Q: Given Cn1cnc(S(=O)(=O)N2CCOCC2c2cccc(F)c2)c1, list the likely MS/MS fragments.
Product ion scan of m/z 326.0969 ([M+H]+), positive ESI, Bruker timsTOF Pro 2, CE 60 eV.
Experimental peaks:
81.0457: 100, 82.0530: 82 (C4H6N2+), 83.0613: 55 (C4H7N2+), 95.0612: 45, 96.0565: 95
96.0684: 29, 103.0549: 15, 109.0459: 8 (C7H6F+), 122.0406: 9 (C7H5FN+), 123.0614: 8 (C8H8F+)
135.0479: 8, 147.0231: 7
